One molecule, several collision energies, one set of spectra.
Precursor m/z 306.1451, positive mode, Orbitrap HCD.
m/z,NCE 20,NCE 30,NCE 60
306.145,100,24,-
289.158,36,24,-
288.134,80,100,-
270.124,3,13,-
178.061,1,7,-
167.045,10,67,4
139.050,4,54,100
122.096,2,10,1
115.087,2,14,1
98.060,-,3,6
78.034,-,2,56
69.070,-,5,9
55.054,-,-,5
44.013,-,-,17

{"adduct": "[M+H]+", "formula": "C15H19N3O4", "smiles": "NC(=O)c1ccc(C(=O)N2CCC(CCC(=O)O)CC2)nc1"}
